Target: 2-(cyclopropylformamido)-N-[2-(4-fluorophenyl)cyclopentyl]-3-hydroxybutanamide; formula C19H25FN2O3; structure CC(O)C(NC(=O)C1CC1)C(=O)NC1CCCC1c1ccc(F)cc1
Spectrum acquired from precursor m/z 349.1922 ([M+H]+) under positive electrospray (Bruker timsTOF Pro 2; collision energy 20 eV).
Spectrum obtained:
	349.1926	5 (C19H26FN2O3+)
	331.1837	18 (C19H24FN2O2+)
	180.1192	100 (C11H15FN+)
	170.0825	35 (C8H12NO3+)
	163.0928	32 (C11H12F+)
	152.0721	3
	142.0871	33 (C7H12NO2+)
Ion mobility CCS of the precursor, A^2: 177.3
